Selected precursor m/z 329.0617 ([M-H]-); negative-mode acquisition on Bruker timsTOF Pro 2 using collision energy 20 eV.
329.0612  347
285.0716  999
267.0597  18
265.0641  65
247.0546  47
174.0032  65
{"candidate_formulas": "C13H15FN2O5S (+1.2 ppm), C11H20FO6PS (-3.8 ppm), C12H16FN4O2PS (-7.8 ppm); 91 CHNOPSFCl formulas within 10 ppm", "formula": "C13H15FN2O5S", "precursor_ion": "C13H14FN2O5S-", "fragments": "285.0716 C12H14FN2O3S-; 265.0641 C12H13N2O3S-; 247.0546 C12H11N2O2S-; 174.0032 C6H5FNO2S-", "neutral_losses": "CO2 (carbon dioxide) to 285.0716", "groups": "carboxylic acid, amide, sulfonamide, benzene ring, aryl fluoride", "smiles": "NC(=O)C1CCC(NS(=O)(=O)c2ccc(C(=O)O)cc2F)C1", "name": "rac-4-{[(1R,3S)-3-carbamoylcyclopentyl]sulfamoyl}-3-fluorobenzoic acid"}
